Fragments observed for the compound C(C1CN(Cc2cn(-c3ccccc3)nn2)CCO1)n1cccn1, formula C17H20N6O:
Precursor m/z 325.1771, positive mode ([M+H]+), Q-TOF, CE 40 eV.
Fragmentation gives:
<77.040, 11.0>;<80.050, 3.0>;<100.076, 3.1>;<103.055, 18.6>;<107.061, 23.4>;<112.076, 17.4>;<117.058, 3.1>;<125.072, 18.0>;<126.092, 4.4>;<128.050, 7.4>;<130.066, 100.0>;<132.082, 4.6>;<168.114, 8.8>;<180.114, 24.2>;<191.118, 3.3>
